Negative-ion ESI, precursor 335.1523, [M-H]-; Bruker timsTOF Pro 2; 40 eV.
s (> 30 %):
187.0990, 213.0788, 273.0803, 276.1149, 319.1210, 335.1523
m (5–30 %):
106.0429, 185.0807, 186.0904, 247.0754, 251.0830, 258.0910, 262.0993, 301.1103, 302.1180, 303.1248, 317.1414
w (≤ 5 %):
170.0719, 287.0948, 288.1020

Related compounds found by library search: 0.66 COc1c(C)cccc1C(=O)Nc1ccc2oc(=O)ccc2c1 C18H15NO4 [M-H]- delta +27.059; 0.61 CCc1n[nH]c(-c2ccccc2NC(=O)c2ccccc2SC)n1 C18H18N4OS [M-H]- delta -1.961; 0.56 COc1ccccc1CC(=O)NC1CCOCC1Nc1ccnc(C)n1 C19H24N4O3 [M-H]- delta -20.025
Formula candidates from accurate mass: C16H29FO2S2 (+0.8 ppm), C19H20N4O2 (+2.8 ppm), C14H18F2N8 (-8.0 ppm); 42 CHNOPSFCl formulas within 10 ppm
Formula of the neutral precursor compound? C19H20N4O2
What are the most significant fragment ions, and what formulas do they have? 319.1210 C18H15N4O2-; 213.0788 C11H9N4O-; 187.0990 C10H11N4-
Which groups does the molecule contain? amide, methoxy, benzene ring
SMILES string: CCc1n[nH]c(-c2ccccc2NC(=O)c2ccc(C)c(OC)c2)n1
